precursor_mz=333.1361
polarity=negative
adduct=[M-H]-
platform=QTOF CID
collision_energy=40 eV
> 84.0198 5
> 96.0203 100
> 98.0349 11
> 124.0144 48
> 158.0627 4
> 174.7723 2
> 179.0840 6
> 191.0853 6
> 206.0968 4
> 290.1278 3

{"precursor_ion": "C19H17N4O2-", "formula": "C19H18N4O2", "rdbe": "13", "groups": "amide, benzene ring", "smiles": "O=C(Cn1cn[nH]c1=O)N1Cc2ccccc2C(c2ccccc2)C1"}
